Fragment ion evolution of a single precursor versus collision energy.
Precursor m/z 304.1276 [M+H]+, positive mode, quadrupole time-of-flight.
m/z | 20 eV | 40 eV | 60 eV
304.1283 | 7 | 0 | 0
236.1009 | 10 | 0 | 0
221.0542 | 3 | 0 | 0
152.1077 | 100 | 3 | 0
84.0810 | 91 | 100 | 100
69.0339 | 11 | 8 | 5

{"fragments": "236.1009 C9H13F3N3O+; 84.0810 C5H10N+; 69.0339 C4H5O+", "formula": "C13H16F3N3O2", "smiles": "O=C(C1CC1)N1CCCCC1c1nnc(CC(F)(F)F)o1"}
